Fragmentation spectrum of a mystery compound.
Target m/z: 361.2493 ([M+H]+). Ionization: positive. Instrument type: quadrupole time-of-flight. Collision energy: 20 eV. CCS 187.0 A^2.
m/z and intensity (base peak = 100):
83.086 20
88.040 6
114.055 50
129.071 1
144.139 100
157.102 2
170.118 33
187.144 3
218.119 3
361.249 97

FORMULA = C21H32N2O3
GROUPS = urea, benzene ring, morpholine
SMILES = CC(C)CC1COCCN1C(=O)NCC1(c2ccccc2)CCOCC1
